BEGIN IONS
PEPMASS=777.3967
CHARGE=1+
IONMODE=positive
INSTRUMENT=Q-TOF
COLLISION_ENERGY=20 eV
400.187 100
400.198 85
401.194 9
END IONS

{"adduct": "[2M+Na]+", "neutral_mass": "377.2027", "formula": "C19H25F2N5O", "rdbe": "9"}
